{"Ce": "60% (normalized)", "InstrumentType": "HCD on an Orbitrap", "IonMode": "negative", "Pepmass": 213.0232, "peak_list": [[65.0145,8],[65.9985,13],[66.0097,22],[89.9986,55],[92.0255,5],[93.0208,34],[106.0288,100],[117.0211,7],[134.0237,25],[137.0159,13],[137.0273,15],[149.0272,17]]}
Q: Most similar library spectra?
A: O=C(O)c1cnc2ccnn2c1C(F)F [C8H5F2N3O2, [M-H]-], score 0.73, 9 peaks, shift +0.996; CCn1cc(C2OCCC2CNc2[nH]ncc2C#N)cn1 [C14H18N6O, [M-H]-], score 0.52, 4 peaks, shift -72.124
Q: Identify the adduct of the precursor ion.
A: [M-H]-
Q: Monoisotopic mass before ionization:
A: 214.0302
Q: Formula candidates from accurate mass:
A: C7H4F2N4O2 (+1.1 ppm), C9H8ClFN2O (-2.1 ppm), C6H11FO5S (-3.0 ppm); 8 CHNOPSFCl formulas within 5 ppm
Q: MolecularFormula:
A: C7H4F2N4O2
Q: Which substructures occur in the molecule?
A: carboxylic acid; pyrimidine
Q: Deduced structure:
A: O=C(O)c1cnc2ncnn2c1C(F)F
